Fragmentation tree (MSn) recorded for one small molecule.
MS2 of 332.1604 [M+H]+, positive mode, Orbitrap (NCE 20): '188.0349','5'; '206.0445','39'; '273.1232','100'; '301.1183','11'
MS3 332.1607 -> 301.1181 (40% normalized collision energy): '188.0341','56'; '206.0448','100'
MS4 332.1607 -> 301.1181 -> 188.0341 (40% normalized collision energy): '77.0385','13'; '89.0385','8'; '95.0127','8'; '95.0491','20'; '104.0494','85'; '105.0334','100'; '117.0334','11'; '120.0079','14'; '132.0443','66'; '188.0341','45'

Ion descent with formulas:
C17H22N3O4+ -(CH5N)-> C16H17N2O4+ -(C6H11NO)-> C10H6NO3+
1. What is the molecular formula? C17H21N3O4
2. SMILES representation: CNC(=O)C(CC(C)C)NC(=O)c1ccc(-c2ccco2)[nH]c1=O
